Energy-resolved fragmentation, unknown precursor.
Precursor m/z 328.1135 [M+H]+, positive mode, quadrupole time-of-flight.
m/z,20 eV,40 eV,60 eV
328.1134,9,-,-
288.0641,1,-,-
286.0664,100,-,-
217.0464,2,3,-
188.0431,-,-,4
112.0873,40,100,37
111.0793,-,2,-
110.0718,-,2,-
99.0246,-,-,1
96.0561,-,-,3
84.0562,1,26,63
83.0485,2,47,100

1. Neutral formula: C14H18FN3O3S
2. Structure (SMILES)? CCn1nccc1NS(=O)(=O)c1cc(F)ccc1OC(C)C
3. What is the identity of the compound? N-(1-ethyl-1H-pyrazol-5-yl)-5-fluoro-2-(propan-2-yloxy)benzene-1-sulfonamide
